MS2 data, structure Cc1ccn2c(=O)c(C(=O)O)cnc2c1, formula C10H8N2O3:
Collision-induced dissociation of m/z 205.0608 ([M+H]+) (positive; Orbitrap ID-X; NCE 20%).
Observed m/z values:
strong (>30%): 205.061 161.071 187.050
medium (5-30%): 137.071
weak (<5%): 110.060 119.060
